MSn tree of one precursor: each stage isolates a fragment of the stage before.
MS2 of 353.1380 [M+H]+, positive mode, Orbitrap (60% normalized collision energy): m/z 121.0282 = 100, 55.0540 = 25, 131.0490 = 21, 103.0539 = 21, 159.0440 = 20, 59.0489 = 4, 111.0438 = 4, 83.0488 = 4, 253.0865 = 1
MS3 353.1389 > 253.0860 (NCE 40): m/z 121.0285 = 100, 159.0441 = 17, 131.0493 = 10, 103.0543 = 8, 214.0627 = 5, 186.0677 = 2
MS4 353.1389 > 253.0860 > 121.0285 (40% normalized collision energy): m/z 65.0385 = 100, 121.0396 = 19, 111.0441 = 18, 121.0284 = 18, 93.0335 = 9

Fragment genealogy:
C21H21O5+ -(C5H8O2)-> C16H13O3+ -(C9H8O)-> C7H5O2+
Formula: C21H20O5. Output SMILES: C#CCOc1ccc(C(=O)c2ccc(OCCCCC(=O)O)cc2)cc1.
